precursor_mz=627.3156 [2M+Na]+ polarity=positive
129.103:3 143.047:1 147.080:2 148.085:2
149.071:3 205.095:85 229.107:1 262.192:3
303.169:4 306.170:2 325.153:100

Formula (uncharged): C17H22N2O3
Q: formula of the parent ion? C34H44N4NaO6+
Fragment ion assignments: 325.153 C17H22N2NaO3+, 205.095 C9H14N2NaO2+, 149.071 C8H9N2O+
Output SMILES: C1C(C(=O)NC)CCN1C(=O)C1CCc2cc(C)ccc2O1
Which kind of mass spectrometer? Bruker timsTOF Pro 2
CE: 60 eV
Collision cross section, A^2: 242.0
